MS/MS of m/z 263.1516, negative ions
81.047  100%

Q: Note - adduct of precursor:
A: [M-H]-
Q: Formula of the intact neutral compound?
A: C13H20N4O2
Q: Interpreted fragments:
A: 81.047 C4H5N2-
Q: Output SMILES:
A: Cc1cnn(CCNC(=O)C2CC(C)CC(=O)N2)c1
Q: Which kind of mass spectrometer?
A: Bruker timsTOF Pro 2
Q: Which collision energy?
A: 60 eV
Q: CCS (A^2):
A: 167.0
